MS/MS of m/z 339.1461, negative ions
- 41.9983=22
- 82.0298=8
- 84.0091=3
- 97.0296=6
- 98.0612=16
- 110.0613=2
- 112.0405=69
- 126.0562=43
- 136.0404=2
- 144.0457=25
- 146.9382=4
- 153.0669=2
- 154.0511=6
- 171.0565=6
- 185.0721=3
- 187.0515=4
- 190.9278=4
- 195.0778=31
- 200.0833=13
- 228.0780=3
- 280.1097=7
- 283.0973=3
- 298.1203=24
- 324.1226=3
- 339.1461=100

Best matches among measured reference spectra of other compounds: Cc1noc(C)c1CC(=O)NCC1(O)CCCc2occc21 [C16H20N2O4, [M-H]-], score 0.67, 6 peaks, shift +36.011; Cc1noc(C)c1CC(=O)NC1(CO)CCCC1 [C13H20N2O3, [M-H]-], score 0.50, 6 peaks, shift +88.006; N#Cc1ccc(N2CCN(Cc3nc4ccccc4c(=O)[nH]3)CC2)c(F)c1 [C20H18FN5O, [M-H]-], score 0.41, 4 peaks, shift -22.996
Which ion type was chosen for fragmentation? [M-H]-
If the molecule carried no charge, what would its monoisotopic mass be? 340.1535
Candidate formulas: C16H22F2N4S (+0.2 ppm), C18H20N4O3 (-0.5 ppm), C10H24N6O5S (+1.4 ppm); 25 CHNOPSFCl formulas within 5 ppm
Proposed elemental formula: C18H20N4O3
Can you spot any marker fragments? 41.9983 = cyanate
What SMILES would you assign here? Cc1noc(C)c1CC(=O)NCC(O)c1ccc(-n2cccn2)cc1
Which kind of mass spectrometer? Orbitrap ID-X
Which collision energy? 20% (normalized)
